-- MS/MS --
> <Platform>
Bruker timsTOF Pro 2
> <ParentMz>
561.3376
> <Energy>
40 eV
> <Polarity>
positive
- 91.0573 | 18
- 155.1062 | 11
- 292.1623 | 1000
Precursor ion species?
[2M+Na]+
Molecular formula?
C13H23N3O3
Best-matching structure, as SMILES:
CC1CN(C(=O)NCC2(C)CCC2)CC(C(N)=O)O1
